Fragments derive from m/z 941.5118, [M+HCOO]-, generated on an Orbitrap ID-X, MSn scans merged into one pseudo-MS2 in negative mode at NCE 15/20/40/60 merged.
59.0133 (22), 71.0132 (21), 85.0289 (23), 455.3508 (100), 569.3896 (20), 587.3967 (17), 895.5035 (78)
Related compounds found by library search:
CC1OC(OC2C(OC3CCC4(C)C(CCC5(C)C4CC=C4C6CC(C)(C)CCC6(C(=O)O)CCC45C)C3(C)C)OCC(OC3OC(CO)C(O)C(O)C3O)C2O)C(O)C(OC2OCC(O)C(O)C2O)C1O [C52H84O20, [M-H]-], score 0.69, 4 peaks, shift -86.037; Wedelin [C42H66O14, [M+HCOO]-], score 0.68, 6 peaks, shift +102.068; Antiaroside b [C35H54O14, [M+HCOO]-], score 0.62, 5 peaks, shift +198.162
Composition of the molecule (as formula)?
C47H76O16
Give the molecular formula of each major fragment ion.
895.5035 C47H75O16-, 455.3508 C30H47O3-, 85.0289 C4H5O2-, 71.0132 C3H3O2-, 59.0133 C2H3O2-
In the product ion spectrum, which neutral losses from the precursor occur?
CH2O2 (formic acid from the adduct) to 895.5035
Diagnostic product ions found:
59.0133 = acetate or sugar cross-ring ion
Q: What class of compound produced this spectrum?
Lipids and lipid-like molecules > Prenol lipids > Triterpenoids
How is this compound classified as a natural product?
Terpenoids > Triterpenoids
Proposed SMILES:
CC1OC(OC2C(OC3CCC4(C)C(CCC5(C)C4CC=C4C6CC(C)(C)CCC6(C(=O)O)CCC45C)C3(C)C)OCC(OC3OC(CO)C(O)C(O)C3O)C2O)C(O)C(O)C1O
Record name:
Hederacolchiside A1
